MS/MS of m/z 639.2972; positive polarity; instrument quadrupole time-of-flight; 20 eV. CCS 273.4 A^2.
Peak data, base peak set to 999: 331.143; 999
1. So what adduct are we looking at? [2M+Na]+
2. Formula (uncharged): C16H21FN2O3
3. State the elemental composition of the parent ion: C32H42F2N4NaO6+
4. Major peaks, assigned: 331.143 C16H21FN2NaO3+
